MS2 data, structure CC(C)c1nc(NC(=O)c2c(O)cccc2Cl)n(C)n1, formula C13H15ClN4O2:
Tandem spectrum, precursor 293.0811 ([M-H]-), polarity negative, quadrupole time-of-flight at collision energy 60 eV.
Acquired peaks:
m/z|I(rel)|annotation
91.0188|119|C6H3O-
124.0760|999|
126.9982|47|
139.0997|133|C6H11N4-
